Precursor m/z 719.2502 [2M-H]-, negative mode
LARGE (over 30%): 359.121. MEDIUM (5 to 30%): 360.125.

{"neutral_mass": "360.1285", "formula": "C19H18F2N2O3", "precursor_ion": "C38H35F4N4O6-", "instrument": "Bruker timsTOF Pro 2", "collision_energy": "20 eV", "ccs": "255.2"}
